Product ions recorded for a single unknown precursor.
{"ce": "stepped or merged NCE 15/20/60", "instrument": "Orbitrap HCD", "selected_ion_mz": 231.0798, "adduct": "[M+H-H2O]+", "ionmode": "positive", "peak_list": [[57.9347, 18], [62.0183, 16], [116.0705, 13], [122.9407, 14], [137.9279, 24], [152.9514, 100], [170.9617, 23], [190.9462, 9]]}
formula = C9H16N2O4S
class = Organic oxygen compounds > Organooxygen compounds > Carbohydrates and carbohydrate conjugates
smiles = CCNC1=NC2C(OC(CO)C(O)C2O)S1
name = 2-(Ethylamino)-5-(hydroxymethyl)-5,6,7,7a-tetrahydro-3aH-pyrano[3,2-d][1,3]thiazole-6,7-diol
